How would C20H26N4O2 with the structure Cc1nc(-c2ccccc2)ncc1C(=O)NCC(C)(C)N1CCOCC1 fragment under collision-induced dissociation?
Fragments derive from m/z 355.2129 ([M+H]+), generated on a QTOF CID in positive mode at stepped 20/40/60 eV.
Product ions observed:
**s (over 30%)** 197.0717 [C12H9N2O+], 268.1453 [C16H18N3O+], 355.2139 [C20H27N4O2+]
**m (5 to 30%)** 169.0768 [C11H9N2+], 142.0658
**w (up to 5%)** 88.0764 [C4H10NO+], 104.0501, 117.0579
